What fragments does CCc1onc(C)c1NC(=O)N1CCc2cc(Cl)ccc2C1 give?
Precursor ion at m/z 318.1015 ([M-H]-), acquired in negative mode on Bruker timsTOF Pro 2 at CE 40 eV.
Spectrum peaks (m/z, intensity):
Dominant [>30%]:
84.0458 [C4H6NO-],112.0398,164.0275 [C9H7ClN-],96.0331,166.0421 [C9H9ClN-],152.0591,125.0714 [C6H9N2O-],124.0271
Intermediate [5-30%]:
219.0340,137.0348 [C6H5N2O2-],128.0499 [C9H6N-],111.0320,151.0519 [C7H7N2O2-],192.0217 [C10H7ClNO-],109.0411 [C5H5N2O-]
Collision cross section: 178.9
